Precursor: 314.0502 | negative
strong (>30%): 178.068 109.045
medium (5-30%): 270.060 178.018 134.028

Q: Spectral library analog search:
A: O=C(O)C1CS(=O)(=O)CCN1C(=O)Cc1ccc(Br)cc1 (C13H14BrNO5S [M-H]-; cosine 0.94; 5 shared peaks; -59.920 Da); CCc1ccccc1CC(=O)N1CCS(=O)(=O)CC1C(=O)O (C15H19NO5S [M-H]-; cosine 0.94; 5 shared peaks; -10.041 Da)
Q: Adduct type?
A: [M-H]-
Q: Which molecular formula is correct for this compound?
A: C13H14FNO5S
Q: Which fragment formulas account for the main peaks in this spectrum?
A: 178.068 C10H9FNO-, 134.028 C4H8NO2S-, 109.045 C7H6F-
Q: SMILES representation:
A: O=C(O)C1CS(=O)(=O)CCN1C(=O)Cc1ccc(F)cc1
Q: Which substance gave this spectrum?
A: 4-[2-(4-fluorophenyl)acetyl]-1,1-dioxo-1lambda6-thiomorpholine-3-carboxylic acid
Q: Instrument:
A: Bruker timsTOF Pro 2
Q: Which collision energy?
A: 20/40/60 eV combined
Q: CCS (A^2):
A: 179.1
